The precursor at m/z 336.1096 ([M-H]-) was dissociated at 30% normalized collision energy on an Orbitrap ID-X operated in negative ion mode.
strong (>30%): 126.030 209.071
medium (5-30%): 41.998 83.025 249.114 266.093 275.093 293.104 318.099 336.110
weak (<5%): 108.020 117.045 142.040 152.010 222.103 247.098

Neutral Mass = 337.1175
Formula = C17H15N5O3
Diagnostic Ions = 41.998 = cyanate
Groups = amide, aniline nitrogen, benzene ring, pyrimidine
Smiles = c1(N)c(C(=O)Nc2ccccc2Nc2ccccc2)[nH]c(=O)[nH]c1=O
